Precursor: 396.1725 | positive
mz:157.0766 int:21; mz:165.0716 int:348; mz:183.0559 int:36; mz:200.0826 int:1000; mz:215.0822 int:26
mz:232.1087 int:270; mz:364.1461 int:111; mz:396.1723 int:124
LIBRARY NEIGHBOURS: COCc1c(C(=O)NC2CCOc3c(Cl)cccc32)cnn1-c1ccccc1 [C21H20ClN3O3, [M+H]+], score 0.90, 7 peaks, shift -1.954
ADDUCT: [M+H]+
FORMULA: C22H22FN3O3
GROUPS: amide; methoxy; benzene ring; pyrazole; aryl fluoride
SMILES: COCc1c(C(=O)NC2CCCOc3cc(F)ccc32)cnn1-c1ccccc1
INSTRUMENT: Bruker timsTOF Pro 2
COLLISION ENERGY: 20 eV
CCS: 198.5
